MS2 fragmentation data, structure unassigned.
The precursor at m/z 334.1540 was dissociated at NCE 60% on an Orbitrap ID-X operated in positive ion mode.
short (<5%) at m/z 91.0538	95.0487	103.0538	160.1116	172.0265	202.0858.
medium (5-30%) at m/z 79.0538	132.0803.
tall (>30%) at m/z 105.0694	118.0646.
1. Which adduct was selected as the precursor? [M+H]+
2. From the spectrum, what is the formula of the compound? C20H19N3O2
3. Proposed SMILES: COc1c(C#N)cc(C#N)cc1OCCCN1Cc2ccccc2C1
